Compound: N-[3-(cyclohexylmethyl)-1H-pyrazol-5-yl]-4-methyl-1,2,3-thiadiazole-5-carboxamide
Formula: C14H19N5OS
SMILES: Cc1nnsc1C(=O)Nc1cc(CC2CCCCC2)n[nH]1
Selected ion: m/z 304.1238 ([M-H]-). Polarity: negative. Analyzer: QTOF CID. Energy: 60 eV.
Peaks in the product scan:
"m/z","интенсивность"
"70.997","30"
"105.033","6"
"121.028","100"
"188.119","9"
"204.115","51"
CCS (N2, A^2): 179.4
